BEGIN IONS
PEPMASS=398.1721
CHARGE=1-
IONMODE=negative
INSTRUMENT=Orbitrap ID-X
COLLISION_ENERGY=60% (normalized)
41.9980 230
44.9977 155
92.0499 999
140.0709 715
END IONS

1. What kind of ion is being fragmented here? [M+HCOO]-
2. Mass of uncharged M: 353.1739
3. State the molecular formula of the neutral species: C20H23N3O3
4. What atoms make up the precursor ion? C21H24N3O5-
5. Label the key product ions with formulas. 92.0499 C6H6N-; 44.9977 CHO2-; 41.9980 CNO-
6. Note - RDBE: 11
7. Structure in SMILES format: C1C(NC(=O)Nc2ccccc2)CCCC1OC(=O)Nc1ccccc1
